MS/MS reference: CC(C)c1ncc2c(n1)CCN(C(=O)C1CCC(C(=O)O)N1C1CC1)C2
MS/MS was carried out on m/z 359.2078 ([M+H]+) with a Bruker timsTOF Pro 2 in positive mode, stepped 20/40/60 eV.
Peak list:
154.087 1.00 / 315.218 0.38 / 108.081 0.36 / 112.111 0.21 / 68.051 0.14
110.097 0.12 / 156.102 0.09 / 80.051 0.07 / 178.133 0.06 / 91.054 0.06
163.122 0.05
